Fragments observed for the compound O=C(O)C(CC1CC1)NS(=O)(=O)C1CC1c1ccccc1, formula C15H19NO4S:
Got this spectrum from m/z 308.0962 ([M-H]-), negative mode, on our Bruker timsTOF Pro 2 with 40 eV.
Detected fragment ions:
196.0426:17[C9H10NO2S-] 181.0331:100[C9H9O2S-] 128.0709:5[C6H10NO2-] 117.0704:75[C9H9-] 79.9803:46[H2NO2S-] 63.9615:10[O2S-]
CCS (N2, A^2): 183.1
